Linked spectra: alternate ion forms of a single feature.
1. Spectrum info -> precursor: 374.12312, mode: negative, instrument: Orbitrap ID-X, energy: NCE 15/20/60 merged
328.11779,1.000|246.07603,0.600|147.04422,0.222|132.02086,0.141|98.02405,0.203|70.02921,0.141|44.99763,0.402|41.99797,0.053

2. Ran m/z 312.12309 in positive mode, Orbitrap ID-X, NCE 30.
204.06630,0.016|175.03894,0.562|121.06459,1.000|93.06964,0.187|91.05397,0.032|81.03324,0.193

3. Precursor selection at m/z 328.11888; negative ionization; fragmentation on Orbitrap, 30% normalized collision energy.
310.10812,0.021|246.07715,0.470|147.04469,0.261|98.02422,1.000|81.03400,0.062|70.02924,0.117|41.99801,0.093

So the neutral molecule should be 329.1249 from 374.12312 as [M+HCOO]-; 329.1264 from 312.12309 as [M+H-H2O]+; 329.1262 from 328.11888 as [M-H]-.
Formula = C18H19NO5
Fragments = from the [M+HCOO]- precursor, 328.11779 C18H18NO5-; 246.07603 C13H12NO4-; 147.04422 C9H7O2-; 98.02405 C4H4NO2-; 70.02921 C3H4NO-
Smiles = o1c(C(=O)NCC(C)(O)Cc2ccco2)cc2cccc(OC)c12
